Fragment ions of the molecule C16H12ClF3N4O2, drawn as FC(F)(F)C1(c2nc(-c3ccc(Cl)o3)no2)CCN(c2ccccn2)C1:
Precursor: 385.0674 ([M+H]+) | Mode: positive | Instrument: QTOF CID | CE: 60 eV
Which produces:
78.0343;87 [C5H4N+] 89.0202;64 [C4H3F2+] 107.0608;100 [C6H7N2+] 109.0264;76 [C4H4F3+] 117.0152;19 119.0606;30 [C7H7N2+]
130.0657;10 [C9H8N+] 131.0605;8 [C8H7N2+] 137.0211;71 145.0763;20 [C9H9N2+] 148.0560;10 155.0608;12
175.0668;60 [C10H8FN2+] 193.0577;15 [C10H7F2N2+] 195.0730;53 [C10H9F2N2+] 215.0793;28 [C10H10F3N2+]
Collision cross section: 177.3
